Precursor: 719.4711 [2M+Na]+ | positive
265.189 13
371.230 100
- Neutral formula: C20H32N2O3
- Ion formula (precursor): C40H64N4NaO6+
- What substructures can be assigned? amide; phenol; alcohol; tertiary amine; benzene ring
- Which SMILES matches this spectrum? CCC(C)(C)NC(=O)CN(Cc1cccc(O)c1)C1CCC(O)CC1
- MS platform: Bruker timsTOF Pro 2
- Collision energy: 60 eV
- Collision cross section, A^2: 266.9
